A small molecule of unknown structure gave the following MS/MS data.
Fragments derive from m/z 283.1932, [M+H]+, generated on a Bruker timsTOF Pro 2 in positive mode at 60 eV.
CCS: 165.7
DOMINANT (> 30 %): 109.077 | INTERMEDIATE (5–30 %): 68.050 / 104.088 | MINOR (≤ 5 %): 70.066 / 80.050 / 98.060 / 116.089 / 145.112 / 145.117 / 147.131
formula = C14H23FN4O
smiles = C(CF)CN1CCN(C(=O)Cc2c(C)n[nH]c2C)CC1
